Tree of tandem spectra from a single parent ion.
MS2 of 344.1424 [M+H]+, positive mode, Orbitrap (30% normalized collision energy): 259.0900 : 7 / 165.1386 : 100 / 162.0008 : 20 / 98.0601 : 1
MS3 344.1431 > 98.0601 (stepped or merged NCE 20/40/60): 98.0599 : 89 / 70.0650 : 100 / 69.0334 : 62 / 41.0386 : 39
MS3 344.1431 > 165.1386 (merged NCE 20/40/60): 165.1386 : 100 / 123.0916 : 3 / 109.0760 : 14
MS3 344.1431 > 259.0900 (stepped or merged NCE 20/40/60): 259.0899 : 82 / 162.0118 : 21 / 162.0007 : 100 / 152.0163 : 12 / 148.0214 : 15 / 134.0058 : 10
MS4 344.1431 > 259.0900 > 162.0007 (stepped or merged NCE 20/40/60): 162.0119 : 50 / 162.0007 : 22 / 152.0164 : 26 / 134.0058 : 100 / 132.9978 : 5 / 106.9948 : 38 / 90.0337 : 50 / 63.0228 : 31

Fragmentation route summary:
C18H22N3O2S+ -(C13H14N2OS)-> C5H8NO+
C18H22N3O2S+ -(C8H5NO2S)-> C10H17N2+
C18H22N3O2S+ -(C4H7NO)-> C14H15N2OS+ -(C6H11N)-> C8H4NOS+
1. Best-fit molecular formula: C18H21N3O2S
2. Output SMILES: O=C1CCCN1CC1CCCCN1C(=O)c1ccc2scnc2c1
